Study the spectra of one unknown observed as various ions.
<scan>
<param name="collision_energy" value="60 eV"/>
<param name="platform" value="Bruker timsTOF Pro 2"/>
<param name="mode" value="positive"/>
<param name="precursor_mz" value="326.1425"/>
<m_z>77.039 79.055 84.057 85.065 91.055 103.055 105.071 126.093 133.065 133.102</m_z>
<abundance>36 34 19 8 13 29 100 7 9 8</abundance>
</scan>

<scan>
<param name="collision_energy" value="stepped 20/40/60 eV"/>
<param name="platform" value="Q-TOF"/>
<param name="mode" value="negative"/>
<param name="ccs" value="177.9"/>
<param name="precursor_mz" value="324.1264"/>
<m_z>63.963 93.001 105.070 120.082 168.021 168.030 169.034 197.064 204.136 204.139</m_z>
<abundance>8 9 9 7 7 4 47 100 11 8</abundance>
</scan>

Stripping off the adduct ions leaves 325.1352 from 326.1425 as [M+H]+; 325.1337 from 324.1264 as [M-H]-.
Q: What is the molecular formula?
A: C16H23NO4S
Q: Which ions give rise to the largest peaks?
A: from the [M-H]- precursor, 197.064 C10H13O2S-; 169.034 C8H9O2S-; 105.070 C8H9-; 93.001 C2H5O2S-; 63.963 O2S-
Q: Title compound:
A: 2-(2,4-dimethylbenzenesulfonyl)-N-[(oxolan-2-yl)methyl]propanamide
Q: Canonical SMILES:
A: c1c(C)ccc(S(=O)(=O)C(C)C(=O)NCC2CCCO2)c1C
